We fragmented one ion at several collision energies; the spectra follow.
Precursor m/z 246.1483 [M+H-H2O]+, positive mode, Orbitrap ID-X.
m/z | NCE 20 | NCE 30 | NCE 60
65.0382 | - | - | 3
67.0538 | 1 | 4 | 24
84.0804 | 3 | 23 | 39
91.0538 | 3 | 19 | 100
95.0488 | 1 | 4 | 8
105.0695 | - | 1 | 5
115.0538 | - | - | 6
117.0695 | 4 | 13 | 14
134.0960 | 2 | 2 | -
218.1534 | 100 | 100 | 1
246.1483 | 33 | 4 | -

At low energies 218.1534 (C14H20NO+) dominates the spectrum; 91.0538 (C7H7+) does so at high energies.
1. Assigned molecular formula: C15H21NO3
2. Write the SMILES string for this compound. O=C(O)C1(NC(CO)Cc2ccccc2)CCCC1
